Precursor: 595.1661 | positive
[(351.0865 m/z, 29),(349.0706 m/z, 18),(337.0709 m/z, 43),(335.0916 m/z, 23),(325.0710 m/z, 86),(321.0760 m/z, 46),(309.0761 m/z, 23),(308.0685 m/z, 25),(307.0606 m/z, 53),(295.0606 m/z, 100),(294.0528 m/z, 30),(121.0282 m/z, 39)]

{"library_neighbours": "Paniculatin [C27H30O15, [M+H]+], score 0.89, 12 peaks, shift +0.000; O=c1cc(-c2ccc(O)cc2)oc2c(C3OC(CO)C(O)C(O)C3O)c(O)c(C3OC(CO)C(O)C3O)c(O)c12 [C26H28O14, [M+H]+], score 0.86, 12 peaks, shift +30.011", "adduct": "[M+H]+", "candidate_formulas": "C27H30O15 (+0.6 ppm), C19H36FN4O10PS2 (-1.1 ppm), C17H27F5N10O4S2 (+1.7 ppm), C19H35ClN4O13S (-3.6 ppm); 449 CHNOPSFCl formulas within 5 ppm", "formula": "C27H30O15", "class": "Phenylpropanoids and polyketides > Flavonoids > Flavonoid glycosides", "np_class": "Shikimates and Phenylpropanoids / Flavonoids / Flavones", "smiles": "O=c1cc(-c2ccc(O)cc2)oc2c(C3OC(CO)C(O)C(O)C3O)c(O)c(C3OC(CO)C(O)C(O)C3O)c(O)c12", "name": "Vicenin 2", "reported_from": "Passiflora incarnata, Citrus reticulata, Citrus deliciosa and 82 more", "instrument": "Orbitrap ID-X", "collision_energy": "NCE 60"}
